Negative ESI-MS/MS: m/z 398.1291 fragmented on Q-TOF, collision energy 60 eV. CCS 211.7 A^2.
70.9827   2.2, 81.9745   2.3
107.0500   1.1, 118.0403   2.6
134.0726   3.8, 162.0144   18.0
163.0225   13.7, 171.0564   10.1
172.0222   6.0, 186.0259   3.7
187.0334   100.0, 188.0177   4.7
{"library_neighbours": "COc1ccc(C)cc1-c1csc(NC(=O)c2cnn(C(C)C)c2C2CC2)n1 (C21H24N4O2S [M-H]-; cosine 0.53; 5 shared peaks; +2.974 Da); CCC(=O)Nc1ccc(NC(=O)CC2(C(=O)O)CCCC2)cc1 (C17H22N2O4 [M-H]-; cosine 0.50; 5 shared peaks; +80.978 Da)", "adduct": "[M-H]-", "neutral_mass": "399.1365", "candidate_formulas": "C19H21N5O3S (-0.3 ppm), C19H19ClFN7 (-2.7 ppm), C14H27ClFN5OS2 (+8.6 ppm); 135 CHNOPSFCl formulas within 10 ppm", "formula": "C19H21N5O3S", "fragments": "188.0177 C10H6NOS-; 187.0334 C10H7N2S-; 172.0222 C10H6NS-", "groups": "amide, methoxy, benzene ring, thiazole", "smiles": "COc1ccc(C)cc1-c1csc(NC(=O)c2cn(CC3(C)COC3)nn2)n1"}
